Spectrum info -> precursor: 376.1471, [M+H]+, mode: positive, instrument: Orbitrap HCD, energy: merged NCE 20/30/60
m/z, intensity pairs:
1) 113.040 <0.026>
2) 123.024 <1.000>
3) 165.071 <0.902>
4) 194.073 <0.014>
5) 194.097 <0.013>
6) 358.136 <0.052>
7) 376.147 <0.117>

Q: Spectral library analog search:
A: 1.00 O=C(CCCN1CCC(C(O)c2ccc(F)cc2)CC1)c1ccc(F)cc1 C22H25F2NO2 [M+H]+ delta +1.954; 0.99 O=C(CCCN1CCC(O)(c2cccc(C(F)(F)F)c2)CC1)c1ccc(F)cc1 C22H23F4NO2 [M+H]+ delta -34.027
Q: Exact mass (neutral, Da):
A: 375.1401
Q: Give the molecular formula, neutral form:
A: C21H23ClFNO2
Q: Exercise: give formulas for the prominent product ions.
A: 358.136 C21H22ClFNO+, 165.071 C10H10FO+, 123.024 C7H4FO+
Q: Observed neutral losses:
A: H2O (water) to 358.136
Q: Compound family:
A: Carbonyl compounds
Q: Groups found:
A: ketone, alcohol, tertiary amine, benzene ring, piperidine, aryl fluoride, aryl chloride
Q: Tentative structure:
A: O=C(CCCN1CCC(O)(c2ccc(Cl)cc2)CC1)c1ccc(F)cc1
Q: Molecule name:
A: haloperidol
